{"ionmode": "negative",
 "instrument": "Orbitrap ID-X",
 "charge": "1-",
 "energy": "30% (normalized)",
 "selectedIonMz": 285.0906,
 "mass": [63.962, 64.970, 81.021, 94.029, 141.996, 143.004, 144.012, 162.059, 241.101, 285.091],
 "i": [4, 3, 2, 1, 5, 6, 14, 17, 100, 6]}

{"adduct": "[M-H]-", "precursor_ion": "C12H17N2O4S-", "fragments": "241.101 C11H17N2O2S-; 162.059 C6H12NO2S-; 144.012 C5H6NO2S-; 143.004 C5H5NO2S-; 141.996 C5H4NO2S-; 63.962 O2S-", "formula": "C12H18N2O4S", "rdbe": "5", "name": "1-METHYL-4-[(3-METHYLPIPERIDIN-1-YL)SULFONYL]-1H-PYRROLE-2-CARBOXYLIC ACID", "smiles": "CC1CCCN(S(=O)(=O)c2cc(C(=O)O)n(C)c2)C1"}
